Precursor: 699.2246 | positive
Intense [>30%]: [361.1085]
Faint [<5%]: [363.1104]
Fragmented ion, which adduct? [2M+Na]+
MolecularFormula: C18H15FN4O2
Parent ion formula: C36H30F2N8NaO4+
Sum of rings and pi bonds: 13
Which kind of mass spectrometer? Bruker timsTOF Pro 2
Energy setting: 40 eV
CCS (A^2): 248.5
